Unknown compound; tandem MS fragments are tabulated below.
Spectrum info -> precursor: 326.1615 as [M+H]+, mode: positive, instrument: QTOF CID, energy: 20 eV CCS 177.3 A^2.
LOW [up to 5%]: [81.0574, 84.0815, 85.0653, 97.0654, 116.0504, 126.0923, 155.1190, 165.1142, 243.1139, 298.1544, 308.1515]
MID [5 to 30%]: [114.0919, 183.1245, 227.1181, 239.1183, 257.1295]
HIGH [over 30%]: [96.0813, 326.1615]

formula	C17H19N5O2
smiles	C(n1ccnn1)C1(O)CCCN(C(=O)Cc2ccc(C#N)cc2)C1
